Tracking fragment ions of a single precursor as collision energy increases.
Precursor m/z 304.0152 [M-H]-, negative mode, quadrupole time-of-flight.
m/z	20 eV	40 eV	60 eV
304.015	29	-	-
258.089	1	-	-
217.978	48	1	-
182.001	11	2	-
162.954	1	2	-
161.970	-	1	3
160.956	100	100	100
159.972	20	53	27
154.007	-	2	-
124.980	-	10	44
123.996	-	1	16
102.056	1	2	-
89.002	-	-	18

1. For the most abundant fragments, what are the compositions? 217.978 C8H6Cl2NO2-; 182.001 C8H5ClNO2-; 160.956 C6H3Cl2O-; 124.980 C6H2ClO-; 89.002 C6HO-
2. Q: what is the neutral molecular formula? C12H13Cl2NO4
3. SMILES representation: CC(CNC(=O)COc1ccc(Cl)cc1Cl)C(=O)O
4. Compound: 3-[2-(2,4-dichlorophenoxy)acetamido]-2-methylpropanoic acid
